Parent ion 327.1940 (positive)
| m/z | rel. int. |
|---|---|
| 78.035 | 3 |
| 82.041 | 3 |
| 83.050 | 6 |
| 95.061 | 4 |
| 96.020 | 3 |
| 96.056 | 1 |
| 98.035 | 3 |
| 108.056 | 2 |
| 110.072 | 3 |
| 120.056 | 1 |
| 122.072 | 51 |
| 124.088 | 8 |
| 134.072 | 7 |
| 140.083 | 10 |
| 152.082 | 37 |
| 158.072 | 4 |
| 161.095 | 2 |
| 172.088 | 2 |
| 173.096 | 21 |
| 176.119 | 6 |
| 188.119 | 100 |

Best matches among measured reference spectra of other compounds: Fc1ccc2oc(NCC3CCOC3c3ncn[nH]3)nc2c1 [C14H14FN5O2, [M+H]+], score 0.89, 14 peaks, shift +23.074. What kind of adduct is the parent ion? [M+H]+. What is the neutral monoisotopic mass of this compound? 326.1855. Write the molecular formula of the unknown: C17H22N6O. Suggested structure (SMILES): CC(C)(C)c1ccc(C#N)c(NCC2CCOC2c2ncn[nH]2)n1. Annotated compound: 6-tert-butyl-2-({[(2S,3S)-2-(1H-1,2,4-triazol-5-yl)oxolan-3-yl]methyl}amino)pyridine-3-carbonitrile. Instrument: Bruker timsTOF Pro 2. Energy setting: 40 eV. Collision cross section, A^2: 177.8.
